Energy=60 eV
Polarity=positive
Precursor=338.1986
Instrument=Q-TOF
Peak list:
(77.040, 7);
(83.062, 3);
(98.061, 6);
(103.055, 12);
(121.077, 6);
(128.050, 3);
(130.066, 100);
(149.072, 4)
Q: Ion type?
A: [M+H]+
Q: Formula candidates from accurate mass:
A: C19H23N5O (+3.2 ppm), C11H24F5N5O (+3.6 ppm), C15H29ClFN3O2 (-5.7 ppm); 21 CHNOPSFCl formulas within 10 ppm
Q: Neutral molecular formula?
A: C19H23N5O
Q: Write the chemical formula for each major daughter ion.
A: 130.066 C9H8N+, 98.061 C5H8NO+, 77.040 C6H5+
Q: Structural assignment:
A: c12cccc(CNCC3CC(=O)N(C)C3c3nccn3C)c1[nH]cc2
